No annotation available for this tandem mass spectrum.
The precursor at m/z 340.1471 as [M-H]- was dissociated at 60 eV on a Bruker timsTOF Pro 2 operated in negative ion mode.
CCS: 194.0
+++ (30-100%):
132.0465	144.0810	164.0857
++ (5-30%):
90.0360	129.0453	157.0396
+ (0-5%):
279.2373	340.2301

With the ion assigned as [M-H]-, the free molecule has mass 340.1471 + 1.0073 = 341.1544.
Mass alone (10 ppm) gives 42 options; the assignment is C19H20FN3O2, error +1.2 ppm, RDBE 11.
Product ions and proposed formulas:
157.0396 C9H5N2O-, loss of C10H14FNO
144.0810 C10H10N-, loss of C9H9FN2O2
129.0453 C8H5N2-, loss of C11H14FNO2
We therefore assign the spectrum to NC(=O)Cc1ccc(NC(=O)c2ccc(N3CCCC3)c(F)c2)cc1, a compound of formula C19H20FN3O2.
